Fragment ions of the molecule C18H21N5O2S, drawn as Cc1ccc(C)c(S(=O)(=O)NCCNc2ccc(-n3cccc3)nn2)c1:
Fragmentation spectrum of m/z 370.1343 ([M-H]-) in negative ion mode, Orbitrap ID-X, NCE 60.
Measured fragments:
Strong [>30%] at m/z 159.0663 184.0423 [C6H8N4OS-].
Medium [5-30%] at m/z 66.0342 78.9726 79.9804 120.0808.
Weak [<5%] at m/z 61.9699 63.9617 64.0185 121.0648.
